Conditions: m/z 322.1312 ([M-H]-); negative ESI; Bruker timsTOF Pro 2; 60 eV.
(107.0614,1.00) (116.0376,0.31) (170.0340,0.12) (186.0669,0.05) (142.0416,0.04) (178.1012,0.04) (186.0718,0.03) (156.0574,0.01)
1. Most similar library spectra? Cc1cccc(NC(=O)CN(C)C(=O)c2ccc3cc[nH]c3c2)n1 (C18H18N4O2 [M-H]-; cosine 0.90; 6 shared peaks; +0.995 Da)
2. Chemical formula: C17H17N5O2
3. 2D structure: Cc1ccc(NC(=O)CN(C)C(=O)c2ccc3[nH]cnc3c2)nc1
